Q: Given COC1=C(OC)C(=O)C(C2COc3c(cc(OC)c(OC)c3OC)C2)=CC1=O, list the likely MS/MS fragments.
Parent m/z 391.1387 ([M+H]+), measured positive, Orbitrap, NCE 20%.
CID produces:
**above 30% of base peak** 197.0810 [C10H13O4+]
**5-30%** 109.1010; 127.1116; 169.1226 [C10H17O2+]; 183.0654 [C9H11O4+]; 195.0654 [C10H11O4+]; 327.0872 [C18H15O6+]; 359.1131 [C19H19O7+]
